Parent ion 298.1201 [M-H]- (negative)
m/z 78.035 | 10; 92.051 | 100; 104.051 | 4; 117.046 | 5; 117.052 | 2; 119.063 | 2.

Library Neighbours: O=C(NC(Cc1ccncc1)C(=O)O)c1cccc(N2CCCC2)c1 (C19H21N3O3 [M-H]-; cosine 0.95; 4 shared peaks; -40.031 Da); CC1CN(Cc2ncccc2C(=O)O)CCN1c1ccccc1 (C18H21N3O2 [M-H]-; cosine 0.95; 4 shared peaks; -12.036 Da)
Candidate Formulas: C16H17N3O3 (+1.3 ppm), C9H22FN5OS2 (+8.0 ppm), C11H23F2N3S2 (-9.3 ppm); 32 CHNOPSFCl formulas within 10 ppm
Formula: C16H17N3O3
Smiles: CCc1ccnc(C(=O)NC(Cc2ccncc2)C(=O)O)c1
Instrument: Bruker timsTOF Pro 2
Collision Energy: 60 eV
Ccs: 178.1
